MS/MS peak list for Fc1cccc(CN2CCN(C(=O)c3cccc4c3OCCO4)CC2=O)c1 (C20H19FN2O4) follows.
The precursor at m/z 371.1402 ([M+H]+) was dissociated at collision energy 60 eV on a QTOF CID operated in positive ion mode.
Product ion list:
> 30 %: 107.0136 109.0456 163.0399
5–30 %: 77.0395 79.0551 83.0301 107.0499 135.0448 137.0239
≤ 5 %: 89.0390 121.0292 159.0612
CCS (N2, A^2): 185.9
